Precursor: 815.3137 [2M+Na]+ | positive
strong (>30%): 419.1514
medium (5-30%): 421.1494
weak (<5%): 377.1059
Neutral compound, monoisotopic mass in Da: 396.1620. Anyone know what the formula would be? C21H24N4O2S. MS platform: Bruker timsTOF Pro 2. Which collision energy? 60 eV. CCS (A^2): 283.4.
